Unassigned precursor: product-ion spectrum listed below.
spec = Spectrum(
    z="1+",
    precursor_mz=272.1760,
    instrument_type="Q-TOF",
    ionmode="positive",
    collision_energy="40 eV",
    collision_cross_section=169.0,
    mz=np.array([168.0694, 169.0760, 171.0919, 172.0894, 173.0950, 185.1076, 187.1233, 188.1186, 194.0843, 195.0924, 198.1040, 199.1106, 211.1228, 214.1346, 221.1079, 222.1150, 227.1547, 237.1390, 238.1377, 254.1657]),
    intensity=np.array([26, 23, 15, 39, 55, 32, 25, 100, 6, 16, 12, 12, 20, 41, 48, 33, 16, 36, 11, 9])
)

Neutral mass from [M+H]+: 272.1760 - 1.0073 = 271.1687 Da.
Only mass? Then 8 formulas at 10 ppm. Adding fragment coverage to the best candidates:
C16H21N3O +1.0 ppm, 74%
C14H26NO2P -5.1 ppm, 25%
C9H18FN9 +6.7 ppm, 66%
The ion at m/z 254.1657 discriminates the candidates: C16H21N3O gives C16H20N3+, while C9H18FN9 offers no subformula.
We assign C16H21N3O, which fits the MS/MS peaks best (+1.0 ppm; RDBE = 8).
Identify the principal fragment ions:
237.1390 C16H17N2+, loss of H5NO
222.1150 C15H14N2+, loss of CH8NO
221.1079 C15H13N2+, loss of CH9NO
214.1346 C13H16N3+, loss of C3H6O
211.1228 C14H15N2+, loss of C2H7NO
188.1186 C11H14N3+, loss of C5H8O
185.1076 C12H13N2+, loss of C4H9NO
169.0760 C11H9N2+, loss of C5H13NO
168.0694 C11H8N2+, loss of C5H14NO
Structural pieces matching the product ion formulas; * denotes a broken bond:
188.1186 *Nc1ncnc2ccc(C(C)C)cc12
169.0760 *c1ncnc2ccc(C(C)C)cc12
The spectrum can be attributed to (1s,3r)-1-methyl-3-{[6-(propan-2-yl)quinazolin-4-yl]amino}cyclobutan-1-ol, C16H21N3O, CC(C)c1ccc2ncnc(NC3CC(C)(O)C3)c2c1.
